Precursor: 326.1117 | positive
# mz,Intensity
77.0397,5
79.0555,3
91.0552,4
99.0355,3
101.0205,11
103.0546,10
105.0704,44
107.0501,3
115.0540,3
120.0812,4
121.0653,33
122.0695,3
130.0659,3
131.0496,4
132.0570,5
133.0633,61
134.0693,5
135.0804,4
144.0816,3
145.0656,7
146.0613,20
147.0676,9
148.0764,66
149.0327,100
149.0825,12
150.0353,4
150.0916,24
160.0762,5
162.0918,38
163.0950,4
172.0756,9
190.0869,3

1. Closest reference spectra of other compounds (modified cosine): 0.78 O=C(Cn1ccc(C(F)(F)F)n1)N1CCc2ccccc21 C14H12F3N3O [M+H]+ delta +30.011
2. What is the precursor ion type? [M+H]+
3. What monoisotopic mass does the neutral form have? 325.1038
4. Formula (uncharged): C15H14F3N3O2
5. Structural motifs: amide, phenol, benzene ring, pyrazole, trifluoromethyl
6. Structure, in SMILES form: O=C(Cn1ccc(C(F)(F)F)n1)N1CCc2ccc(O)cc2C1
7. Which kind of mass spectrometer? Bruker timsTOF Pro 2
8. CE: 40 eV
9. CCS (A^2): 176.2
